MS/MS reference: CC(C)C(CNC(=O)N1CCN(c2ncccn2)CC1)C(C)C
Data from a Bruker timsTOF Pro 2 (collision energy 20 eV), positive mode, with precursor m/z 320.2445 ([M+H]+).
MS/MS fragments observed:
<mz>122.072 165.115 191.094 320.246</mz>
<y>10 100 6 3</y>
<assignment>"C6H8N3+" "C8H13N4+" "C9H11N4O+" "C17H30N5O+"</assignment>
CCS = 176.1
